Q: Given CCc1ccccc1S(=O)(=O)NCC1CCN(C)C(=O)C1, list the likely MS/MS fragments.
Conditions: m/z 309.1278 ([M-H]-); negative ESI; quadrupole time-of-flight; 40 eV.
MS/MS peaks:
[120.081, 4%]
[141.103, 3%] <C7H13N2O->
[169.033, 15%] <C8H9O2S->
[184.044, 100%] <C8H10NO2S->
[309.128, 8%] <C15H21N2O3S->
